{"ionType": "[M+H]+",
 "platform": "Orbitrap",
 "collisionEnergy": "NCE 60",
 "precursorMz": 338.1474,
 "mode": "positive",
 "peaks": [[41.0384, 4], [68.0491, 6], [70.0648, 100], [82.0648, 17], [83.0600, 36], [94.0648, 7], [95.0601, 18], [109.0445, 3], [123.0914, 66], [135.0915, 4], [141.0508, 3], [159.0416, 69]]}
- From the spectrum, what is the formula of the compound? C17H18F3N3O
- Best-matching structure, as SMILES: Cc1nccn1CC1CN(C(=O)Cc2cccc(C(F)(F)F)c2)C1
